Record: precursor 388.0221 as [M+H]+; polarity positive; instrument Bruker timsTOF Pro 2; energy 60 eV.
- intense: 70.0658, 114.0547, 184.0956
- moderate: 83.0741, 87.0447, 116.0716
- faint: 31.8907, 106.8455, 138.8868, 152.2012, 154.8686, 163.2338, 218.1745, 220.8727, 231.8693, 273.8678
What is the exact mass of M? 387.0140
Assign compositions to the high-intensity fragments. 114.0547 C5H8NO2+; 83.0741 C5H9N+; 70.0658 C4H8N+
Lost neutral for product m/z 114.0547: C10H11BrO2S
Which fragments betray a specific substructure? 70.0658 = pyrrolinium (proline/pyrrolidine immonium)
What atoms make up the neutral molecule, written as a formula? C15H18BrNO4S
How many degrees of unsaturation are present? 7
Predicted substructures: carboxylic acid, amide, benzene ring, pyrrolidine, aryl bromide
Inferred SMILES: O=C(O)C1CCCN1C(=O)CCCS(=O)c1ccc(Br)cc1
